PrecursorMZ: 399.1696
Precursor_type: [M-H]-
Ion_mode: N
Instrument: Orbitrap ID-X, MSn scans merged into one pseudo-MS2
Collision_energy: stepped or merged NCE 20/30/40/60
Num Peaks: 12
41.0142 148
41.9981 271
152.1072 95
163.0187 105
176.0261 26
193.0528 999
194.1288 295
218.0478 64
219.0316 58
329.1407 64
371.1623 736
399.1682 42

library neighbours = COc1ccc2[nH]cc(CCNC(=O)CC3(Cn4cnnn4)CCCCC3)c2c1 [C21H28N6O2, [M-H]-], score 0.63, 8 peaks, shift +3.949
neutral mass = 400.1778
candidate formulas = C15H30FN2O7P (-1.5 ppm), C20H25ClN6O (-2.4 ppm), C21H28N4S2 (+3.3 ppm), C20H30ClFN2OS (+4.3 ppm); 54 CHNOPSFCl formulas within 5 ppm
formula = C20H25ClN6O
precursor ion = C20H24ClN6O-
fragments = 152.1072 C9H14NO-; 41.9981 CNO-
smiles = C(C(=O)NCCc1c[nH]c2ccc(Cl)cc12)C1(Cn2cnnn2)CCCCC1
